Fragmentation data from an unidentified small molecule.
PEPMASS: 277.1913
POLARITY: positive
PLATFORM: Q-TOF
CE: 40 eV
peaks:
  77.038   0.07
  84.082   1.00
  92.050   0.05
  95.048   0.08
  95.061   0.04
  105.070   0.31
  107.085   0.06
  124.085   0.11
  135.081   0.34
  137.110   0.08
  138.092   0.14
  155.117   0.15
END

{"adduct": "[M+H]+", "formula": "C16H24N2O2", "groups": "amide, primary amine, benzene ring, piperidine", "smiles": "Cc1ccc(OCCC(=O)N2CCCC(N)C2)cc1C"}
